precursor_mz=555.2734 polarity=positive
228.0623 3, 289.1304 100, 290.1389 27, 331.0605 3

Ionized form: [2M+Na]+. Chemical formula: C14H19FN2O2. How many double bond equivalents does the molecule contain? 6. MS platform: Bruker timsTOF Pro 2. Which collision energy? 40 eV. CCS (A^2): 230.3.
